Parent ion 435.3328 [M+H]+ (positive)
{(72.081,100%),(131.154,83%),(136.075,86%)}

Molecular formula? C24H42N4O3. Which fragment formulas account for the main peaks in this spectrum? 131.154 C7H19N2+, 72.081 C4H10N+. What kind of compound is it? Organic acids and derivatives > Carboxylic acids and derivatives > Amino acids, peptides, and analogues. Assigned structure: CCCC(=O)NC(Cc1ccc(O)cc1)C(=O)NCCCCCCCNCCCCN. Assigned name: Philanthotoxin-74. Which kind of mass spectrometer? Orbitrap ID-X. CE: 30% (normalized).
